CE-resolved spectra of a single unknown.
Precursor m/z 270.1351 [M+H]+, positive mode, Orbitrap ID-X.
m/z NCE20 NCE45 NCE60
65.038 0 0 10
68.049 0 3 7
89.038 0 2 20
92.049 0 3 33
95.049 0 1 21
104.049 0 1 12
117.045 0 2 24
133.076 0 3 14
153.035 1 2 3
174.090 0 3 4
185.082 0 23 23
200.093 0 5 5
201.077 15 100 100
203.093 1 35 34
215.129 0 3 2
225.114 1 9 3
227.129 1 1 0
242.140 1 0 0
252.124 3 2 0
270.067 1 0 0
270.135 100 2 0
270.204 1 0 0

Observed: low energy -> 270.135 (C14H16N5O+) base peak; high energy -> 201.077 (C10H9N4O+) base peak.
Propose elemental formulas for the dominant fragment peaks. 203.093 C10H11N4O+; 201.077 C10H9N4O+; 185.082 C10H9N4+
What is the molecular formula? C14H15N5O
Structure, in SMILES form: Cc1nc(NC(=O)C(C)(C)C#N)nn1-c1ccccc1
